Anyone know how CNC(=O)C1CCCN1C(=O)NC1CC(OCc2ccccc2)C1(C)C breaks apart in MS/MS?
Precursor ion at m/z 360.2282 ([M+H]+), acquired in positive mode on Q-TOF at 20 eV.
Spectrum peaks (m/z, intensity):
70.066=8
129.103=100
301.192=10
329.187=15
360.229=4
CCS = 187.3
